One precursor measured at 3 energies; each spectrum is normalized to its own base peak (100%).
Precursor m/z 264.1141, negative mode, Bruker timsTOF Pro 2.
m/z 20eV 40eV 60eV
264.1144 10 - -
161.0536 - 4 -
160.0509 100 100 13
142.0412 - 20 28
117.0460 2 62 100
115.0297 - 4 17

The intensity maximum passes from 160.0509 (C8H6N3O-) at low energy to 117.0460 (C7H5N2-) at high energy.
Adduct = [M-H]-
Formula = C16H15N3O
Name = 2-[(2-phenylethyl)amino]-3,4-dihydroquinazolin-4-one
Smiles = O=c1[nH]c(NCCc2ccccc2)nc2ccccc12
